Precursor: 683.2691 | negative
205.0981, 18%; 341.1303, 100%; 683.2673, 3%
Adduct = [2M-H]-
Formula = C19H19FN2O3
Fragments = 341.1303 C19H18FN2O3-, 205.0981 C11H13N2O2-
Groups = amide; phenol; benzene ring; piperazine; aryl fluoride
Smiles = O=C(Cc1cccc(F)c1)N1CCN(C(=O)c2cccc(O)c2)CC1
Instrument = Bruker timsTOF Pro 2
Collision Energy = 20/40/60 eV combined
Ccs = 258.3
